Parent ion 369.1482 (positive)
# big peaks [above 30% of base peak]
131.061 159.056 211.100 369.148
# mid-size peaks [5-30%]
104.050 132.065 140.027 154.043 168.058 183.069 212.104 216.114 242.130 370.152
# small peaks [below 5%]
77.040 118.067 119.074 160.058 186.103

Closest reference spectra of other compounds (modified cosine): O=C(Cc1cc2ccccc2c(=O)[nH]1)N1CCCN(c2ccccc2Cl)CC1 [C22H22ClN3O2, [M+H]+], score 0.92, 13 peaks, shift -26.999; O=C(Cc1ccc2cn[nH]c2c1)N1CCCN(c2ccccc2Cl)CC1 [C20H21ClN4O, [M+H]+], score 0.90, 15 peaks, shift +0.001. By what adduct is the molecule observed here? [M+H]+. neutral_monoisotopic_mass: 368.1404. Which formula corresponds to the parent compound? C20H21ClN4O. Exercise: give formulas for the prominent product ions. 242.130 C14H16N3O+, 216.114 C12H14N3O+, 211.100 C11H16ClN2+, 168.058 C9H11ClN+, 154.043 C8H9ClN+, 140.027 C7H7ClN+, 131.061 C8H7N2+, 104.050 C7H6N+. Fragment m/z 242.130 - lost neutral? C6H6ClN. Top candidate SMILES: O=C(Cc1n[nH]c2ccccc12)N1CCCN(c2ccccc2Cl)CC1. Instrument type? Bruker timsTOF Pro 2. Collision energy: 20/40/60 eV combined. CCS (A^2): 183.4.
